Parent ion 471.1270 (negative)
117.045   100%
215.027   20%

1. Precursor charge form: [M+Cl]-
2. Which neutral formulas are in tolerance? C31H20N2O (+0.1 ppm), C21H18F2N8O (+1.0 ppm), C23H24N4O3S (+1.6 ppm), C22H29ClN2O3S (-2.6 ppm), C22H26ClF5O (-3.7 ppm); 110 CHNOPSFCl formulas within 5 ppm
3. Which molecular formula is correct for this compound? C23H24N4O3S
4. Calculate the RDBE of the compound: 14
5. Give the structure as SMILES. O=C(Cc1csc(Nc2ccccc2)n1)N1CCN(Cc2ccc3c(c2)OCO3)CC1
6. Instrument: Orbitrap ID-X
7. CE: NCE 60
